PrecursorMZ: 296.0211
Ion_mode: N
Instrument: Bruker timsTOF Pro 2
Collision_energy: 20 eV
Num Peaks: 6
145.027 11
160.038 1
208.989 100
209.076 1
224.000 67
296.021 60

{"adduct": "[M-H]-", "candidate_formulas": "C10H10F3NO4S (+0.4 ppm), C12H12Cl2F3N (-5.1 ppm), C10H7F4NO5 (+7.9 ppm), C7H10Cl2FN7O (-8.1 ppm), C7H12Cl2F3N3O2 (+8.4 ppm); 56 CHNOPSFCl formulas within 10 ppm", "formula": "C10H10F3NO4S", "fragments": "224.000 C7H5F3NO2S-, 208.989 C7H4F3O2S-, 145.027 C7H4F3-", "smiles": "CC(NS(=O)(=O)c1cccc(C(F)(F)F)c1)C(=O)O"}
